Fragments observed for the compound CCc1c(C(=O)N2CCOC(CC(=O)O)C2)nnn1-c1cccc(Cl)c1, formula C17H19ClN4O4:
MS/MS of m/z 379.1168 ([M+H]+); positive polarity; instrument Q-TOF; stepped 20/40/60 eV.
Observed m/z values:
peak	mz	relative abundance (%)
1	86.060	28
2	88.040	34
3	110.060	62
4	111.000	30
5	128.070	21
6	130.050	18
7	140.071	22
8	143.073	53
9	163.019	18
10	166.042	100
11	178.040	45
12	182.081	17
13	193.029	21
14	200.092	27
15	206.038	96
16	208.043	74
17	210.049	17
18	351.109	21
19	379.117	65
